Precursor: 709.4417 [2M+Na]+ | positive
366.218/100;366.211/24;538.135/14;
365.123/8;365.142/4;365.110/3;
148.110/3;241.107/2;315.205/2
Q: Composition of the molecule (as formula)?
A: C20H29N3O2
Q: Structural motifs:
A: aniline nitrogen; urea; benzene ring; morpholine
Q: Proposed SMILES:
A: O=C(NCc1ccccc1N1CCOCC1)N(C1CCCC1)C1CC1
Q: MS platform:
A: Bruker timsTOF Pro 2
Q: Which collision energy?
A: stepped 20/40/60 eV
Q: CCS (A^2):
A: 256.0
